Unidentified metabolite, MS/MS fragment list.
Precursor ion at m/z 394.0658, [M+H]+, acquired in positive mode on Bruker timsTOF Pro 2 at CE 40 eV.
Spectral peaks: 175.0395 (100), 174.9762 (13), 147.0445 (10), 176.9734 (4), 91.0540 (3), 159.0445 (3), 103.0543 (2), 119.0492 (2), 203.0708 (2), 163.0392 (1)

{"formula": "C19H14ClF2NO4", "smiles": "O=C(NCc1c(C(=O)OCC)oc2ccccc12)c1cc(F)c(F)cc1Cl", "name": "ethyl 3-{[(2-chloro-4,5-difluorophenyl)formamido]methyl}-1-benzofuran-2-carboxylate"}
